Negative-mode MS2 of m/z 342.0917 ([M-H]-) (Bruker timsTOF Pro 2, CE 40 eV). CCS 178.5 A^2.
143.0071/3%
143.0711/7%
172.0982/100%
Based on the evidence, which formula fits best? C16H19ClFNO4. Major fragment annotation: 172.0982 C8H14NO3-, 143.0711 C7H11O3-. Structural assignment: O=C(Cc1ccc(F)cc1Cl)NCC(C(=O)O)C1CCOCC1.
